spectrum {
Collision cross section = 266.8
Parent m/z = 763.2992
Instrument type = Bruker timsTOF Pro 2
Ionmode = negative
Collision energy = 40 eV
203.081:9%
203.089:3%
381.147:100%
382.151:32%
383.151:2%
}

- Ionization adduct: [2M-H]-
- State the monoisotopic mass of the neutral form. 382.1529
- Empirical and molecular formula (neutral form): C21H22N2O5
- Double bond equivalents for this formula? 12
- Can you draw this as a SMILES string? COc1ccc(C(CC(=O)O)NC(=O)c2ccc3c(c2)CCN3C(C)=O)cc1
